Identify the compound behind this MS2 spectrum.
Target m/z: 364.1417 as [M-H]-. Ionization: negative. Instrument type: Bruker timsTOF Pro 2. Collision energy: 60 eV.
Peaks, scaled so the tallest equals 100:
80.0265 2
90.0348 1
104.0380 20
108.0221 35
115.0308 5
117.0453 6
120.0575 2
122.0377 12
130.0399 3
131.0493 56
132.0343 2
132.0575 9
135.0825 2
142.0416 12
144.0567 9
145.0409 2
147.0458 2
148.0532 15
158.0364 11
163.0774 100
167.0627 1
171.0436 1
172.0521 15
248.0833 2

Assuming [M-H]-, subtracting the adduct gives 364.1417 + 1.0073 = 365.1490 Da for the neutral.
The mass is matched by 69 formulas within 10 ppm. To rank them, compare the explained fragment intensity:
C19H19N5O3 +0.5 ppm, 100%
C16H20FN5O4 -2.6 ppm, 100%
C14H20ClN9O +2.9 ppm, 100%
Tie-break: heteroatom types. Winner C19H19N5O3 (+0.5 ppm, RDBE 13); runner-up C16H20FN5O4 needs more element kinds.
Identify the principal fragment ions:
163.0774 C10H11O2-, loss of C9H7N5O
131.0493 C9H7O-, loss of C10H11N5O2
So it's CC1(C)Cc2cccc(OCC(=O)Nc3cccc(-n4cnnn4)c3)c2O1, which fits C19H19N5O3.
